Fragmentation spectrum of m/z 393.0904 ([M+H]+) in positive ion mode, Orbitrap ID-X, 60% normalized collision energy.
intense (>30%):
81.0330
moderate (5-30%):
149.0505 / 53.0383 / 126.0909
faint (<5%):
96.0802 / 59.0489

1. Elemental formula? C21H16N2O4S
2. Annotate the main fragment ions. 81.0330 C5H5O+, 53.0383 C4H5+
3. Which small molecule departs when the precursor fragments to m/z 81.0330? C16H12N2O3S
4. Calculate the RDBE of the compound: 15
5. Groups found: ester, amide, methoxy, benzene ring, furan, thiazole
6. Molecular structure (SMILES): COC(=O)c1ccc(C(=O)N(Cc2ccco2)c2nc3ccccc3s2)cc1
